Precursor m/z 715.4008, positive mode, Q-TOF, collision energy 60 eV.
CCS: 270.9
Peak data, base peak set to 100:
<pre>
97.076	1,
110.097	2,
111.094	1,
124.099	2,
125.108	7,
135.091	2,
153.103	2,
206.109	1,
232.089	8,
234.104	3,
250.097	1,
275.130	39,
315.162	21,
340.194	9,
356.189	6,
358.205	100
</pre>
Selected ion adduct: [2M+H]+
Molecular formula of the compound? C19H24FN5O
Compound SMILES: CCCc1nc(C(=O)N2CCN3CCCC3C2)nn1-c1ccccc1F
